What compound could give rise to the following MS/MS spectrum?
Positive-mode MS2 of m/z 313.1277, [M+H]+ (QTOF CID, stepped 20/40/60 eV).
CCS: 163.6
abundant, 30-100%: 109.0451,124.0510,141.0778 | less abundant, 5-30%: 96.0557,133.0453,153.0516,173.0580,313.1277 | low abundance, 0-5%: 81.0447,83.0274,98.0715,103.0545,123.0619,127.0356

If [M+H]+ is correct, the neutral compound is 313.1277 - 1.0073 = 312.1204 Da.
Mass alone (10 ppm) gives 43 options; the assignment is C14H15F3N4O, error +2.0 ppm, RDBE 8.
Fragment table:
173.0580 C9H8F3+, loss of C5H8N4O
141.0778 C5H9N4O+, loss of C9H7F3
133.0453 C9H6F+, loss of C5H10F2N4O
124.0510 C5H6N3O+, loss of C9H10F3N
103.0545 C8H7+, loss of C6H9F3N4O
98.0715 C4H8N3+, loss of C10H8F3NO
96.0557 C4H6N3+, loss of C10H10F3NO
The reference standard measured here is 3-(1-methyl-1H-pyrazol-3-yl)-1-(1,1,1-trifluoro-2-phenylpropan-2-yl)urea, C14H15F3N4O, Cn1ccc(NC(=O)NC(C)(c2ccccc2)C(F)(F)F)n1.
